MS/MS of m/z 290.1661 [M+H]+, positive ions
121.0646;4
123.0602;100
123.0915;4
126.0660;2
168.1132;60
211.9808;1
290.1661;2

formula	C16H20FN3O
fragments	168.1132 C8H14N3O+; 123.0915 C7H11N2+; 123.0602 C8H8F+
groups	amide; benzene ring; pyrazole; aryl fluoride
smiles	CC(C)c1cnn(CC(=O)NC(C)c2ccc(F)cc2)c1
instrument	Orbitrap ID-X
collision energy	NCE 20%
